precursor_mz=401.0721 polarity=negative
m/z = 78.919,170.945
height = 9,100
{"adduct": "[M+HCOO]-", "formula": "C15H21BrN2O3", "diagnostic_ions": "78.919 = bromide", "smiles": "NC1CCCC1C(=O)NCC(O)COc1ccccc1Br", "name": "2-amino-N-[3-(2-bromophenoxy)-2-hydroxypropyl]cyclopentane-1-carboxamide", "instrument": "Bruker timsTOF Pro 2", "collision_energy": "40 eV", "ccs": "186.9"}
